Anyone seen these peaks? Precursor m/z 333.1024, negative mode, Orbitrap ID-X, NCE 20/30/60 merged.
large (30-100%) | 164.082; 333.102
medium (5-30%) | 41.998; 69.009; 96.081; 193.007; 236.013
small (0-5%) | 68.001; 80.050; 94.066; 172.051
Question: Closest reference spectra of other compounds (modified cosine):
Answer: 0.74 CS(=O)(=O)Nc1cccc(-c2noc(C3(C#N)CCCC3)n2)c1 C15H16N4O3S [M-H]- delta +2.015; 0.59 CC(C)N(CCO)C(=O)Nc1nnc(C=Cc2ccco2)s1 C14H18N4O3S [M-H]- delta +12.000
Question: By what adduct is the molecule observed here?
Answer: [M-H]-
Question: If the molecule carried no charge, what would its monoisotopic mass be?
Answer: 334.1100
Question: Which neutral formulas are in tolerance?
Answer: C15H18N4O3S (-0.9 ppm), C10H21F2N2O6P (-2.6 ppm), C12H25ClFO5P (-4.6 ppm); 38 CHNOPSFCl formulas within 5 ppm
Question: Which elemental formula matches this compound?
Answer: C15H18N4O3S
Question: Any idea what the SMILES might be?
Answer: CCC(C#N)(CC)c1nc(Cc2cccc(S(N)(=O)=O)c2)no1
